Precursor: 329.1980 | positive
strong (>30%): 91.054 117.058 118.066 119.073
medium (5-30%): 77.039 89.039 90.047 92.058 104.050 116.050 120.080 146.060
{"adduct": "[M+H]+", "formula": "C18H24N4O2", "fragments": "119.073 C8H9N+, 118.066 C8H8N+, 91.054 C7H7+", "smiles": "Cc1ccc(C(=O)NC2CC2)cc1NCc1nc(CC(C)C)no1", "instrument": "Bruker timsTOF Pro 2", "collision_energy": "60 eV", "ccs": "178.2"}
